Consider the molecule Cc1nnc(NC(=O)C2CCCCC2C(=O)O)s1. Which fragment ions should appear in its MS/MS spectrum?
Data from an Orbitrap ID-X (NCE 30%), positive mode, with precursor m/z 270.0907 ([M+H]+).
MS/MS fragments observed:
       M/Z  INTENSITY assignment
================================
    75.001      0.026
    81.070      0.328      C6H9+
   109.065      0.093     C7H9O+
   116.028      1.000   C3H6N3S+
   127.075      0.085   C7H11O2+
   142.007      0.138  C4H4N3OS+
   155.070      0.110   C8H11O3+
   252.080      0.219 C11H14N3O2S+
